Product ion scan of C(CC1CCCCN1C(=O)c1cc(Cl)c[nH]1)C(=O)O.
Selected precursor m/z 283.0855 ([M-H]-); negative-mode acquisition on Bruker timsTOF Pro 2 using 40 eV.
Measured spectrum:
98.9883:8[C4H2ClN-] 99.9963:100[C4H3ClN-] 110.0978:9[C7H12N-] 126.9831:8[C5H2ClNO-] 138.0924:9[C8H12NO-] 156.1030:74[C8H14NO2-] 221.0853:24[C12H14ClN2-] 239.0958:58[C12H16ClN2O-]
